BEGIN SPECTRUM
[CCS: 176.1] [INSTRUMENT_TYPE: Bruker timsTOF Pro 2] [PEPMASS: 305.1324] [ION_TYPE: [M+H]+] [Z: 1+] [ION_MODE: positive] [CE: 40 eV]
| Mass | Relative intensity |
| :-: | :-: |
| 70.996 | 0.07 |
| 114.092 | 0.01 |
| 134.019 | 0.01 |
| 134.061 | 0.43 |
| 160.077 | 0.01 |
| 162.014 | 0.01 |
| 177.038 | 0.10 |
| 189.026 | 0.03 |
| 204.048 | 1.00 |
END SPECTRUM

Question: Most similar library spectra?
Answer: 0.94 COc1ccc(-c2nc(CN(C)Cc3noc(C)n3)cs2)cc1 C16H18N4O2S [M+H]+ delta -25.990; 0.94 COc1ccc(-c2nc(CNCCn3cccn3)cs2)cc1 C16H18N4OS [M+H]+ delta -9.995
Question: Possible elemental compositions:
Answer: C16H20N2O2S (+1.9 ppm), C14H22FO4P (+3.8 ppm), C13H24ClF3S (+3.9 ppm), C9H23ClFN4O2P (+6.6 ppm); 42 CHNOPSFCl formulas within 10 ppm
Question: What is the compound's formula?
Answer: C16H20N2O2S
Question: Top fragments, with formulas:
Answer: 204.048 C11H10NOS+
Question: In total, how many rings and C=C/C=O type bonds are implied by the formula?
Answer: 8
Question: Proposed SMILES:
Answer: COc1ccc(-c2nc(CN3CCC(O)CC3)cs2)cc1
